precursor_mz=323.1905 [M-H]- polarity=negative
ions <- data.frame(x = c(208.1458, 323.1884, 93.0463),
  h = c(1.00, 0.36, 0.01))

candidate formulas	C13H26F2N4O3 (+1.5 ppm), C16H28N4OS (-1.9 ppm), C13H29FN4O2S (-5.4 ppm), C19H24N4O (+8.5 ppm), C19H32S2 (+10.0 ppm); 23 CHNOPSFCl formulas within 10 ppm
formula	C16H28N4OS
rdbe	5
groups	tertiary amine; piperidine
smiles	CC(C)Cc1nsc(NC2CCN(CC3CCOC3)CC2)n1
instrument	Bruker timsTOF Pro 2
collision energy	stepped 20/40/60 eV
ccs	192.2
